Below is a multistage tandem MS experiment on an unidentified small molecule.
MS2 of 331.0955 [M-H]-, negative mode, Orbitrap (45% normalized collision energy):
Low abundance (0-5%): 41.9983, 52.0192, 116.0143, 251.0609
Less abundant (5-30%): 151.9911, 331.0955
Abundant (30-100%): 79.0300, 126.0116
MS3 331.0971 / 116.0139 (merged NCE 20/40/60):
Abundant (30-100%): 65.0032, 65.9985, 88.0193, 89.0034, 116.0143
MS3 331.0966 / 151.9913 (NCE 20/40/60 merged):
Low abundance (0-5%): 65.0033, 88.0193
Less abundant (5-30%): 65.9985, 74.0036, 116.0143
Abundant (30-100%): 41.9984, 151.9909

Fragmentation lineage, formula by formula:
C16H16ClN4O2-, minus C9H14ClN3O gives C7H2NO-
C16H16ClN4O2-, minus C9H13N3O gives C7H3ClNO-
Best-fit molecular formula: C16H17ClN4O2. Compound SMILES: CC(C)CNC(=O)c1ccc(NC(=O)c2ccnnc2)cc1Cl.
